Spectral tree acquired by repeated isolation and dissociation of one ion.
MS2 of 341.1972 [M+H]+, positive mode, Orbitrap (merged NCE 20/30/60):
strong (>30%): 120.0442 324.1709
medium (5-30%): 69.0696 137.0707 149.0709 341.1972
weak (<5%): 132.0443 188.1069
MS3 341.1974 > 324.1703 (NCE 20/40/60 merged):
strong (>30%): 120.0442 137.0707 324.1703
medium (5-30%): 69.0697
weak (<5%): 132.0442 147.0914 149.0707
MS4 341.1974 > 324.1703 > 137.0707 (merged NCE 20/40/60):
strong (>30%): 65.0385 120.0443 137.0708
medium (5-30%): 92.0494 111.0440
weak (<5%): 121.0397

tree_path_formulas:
C19H25N4O2+ -(H3N)-> C19H22N3O2+ -(C12H13NO)-> C7H9N2O+
Identify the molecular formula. C19H24N4O2
Structural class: Benzenoids > Phenol ethers
Candidate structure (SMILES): N=C(N)c1ccc(OCCCCCOc2ccc(C(=N)N)cc2)cc1
Compound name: pentamidine
